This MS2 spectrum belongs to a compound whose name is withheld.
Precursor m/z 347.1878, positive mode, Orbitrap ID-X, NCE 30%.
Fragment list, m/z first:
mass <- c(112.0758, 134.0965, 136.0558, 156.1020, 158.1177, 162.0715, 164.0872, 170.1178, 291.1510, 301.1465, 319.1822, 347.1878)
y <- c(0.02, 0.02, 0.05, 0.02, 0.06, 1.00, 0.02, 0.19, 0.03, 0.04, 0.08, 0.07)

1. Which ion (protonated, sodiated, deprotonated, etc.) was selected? [M+H]+
2. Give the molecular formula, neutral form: C18H23FN4O2
3. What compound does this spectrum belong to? ETHYL 1-{[1-(4-FLUOROPHENYL)-5-METHYL-1H-1,2,3-TRIAZOL-4-YL]METHYL}PIPERIDINE-4-CARBOXYLATE
4. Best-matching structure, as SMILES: CCOC(=O)C1CCN(Cc2nnn(-c3ccc(F)cc3)c2C)CC1
